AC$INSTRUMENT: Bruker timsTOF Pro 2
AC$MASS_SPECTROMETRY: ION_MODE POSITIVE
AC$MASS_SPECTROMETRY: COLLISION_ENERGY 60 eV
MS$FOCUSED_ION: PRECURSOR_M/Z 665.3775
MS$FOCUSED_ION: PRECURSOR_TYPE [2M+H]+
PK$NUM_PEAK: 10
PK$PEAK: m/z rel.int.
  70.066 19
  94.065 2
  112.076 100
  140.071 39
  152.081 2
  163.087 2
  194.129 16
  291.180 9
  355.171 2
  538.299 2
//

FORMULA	C17H24N4O3
DIAGNOSTIC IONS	70.066 = pyrrolinium (proline/pyrrolidine immonium)
SMILES	CC(=O)N1CCCC1C(=O)N1CCC(c2noc(C3CC3)n2)CC1
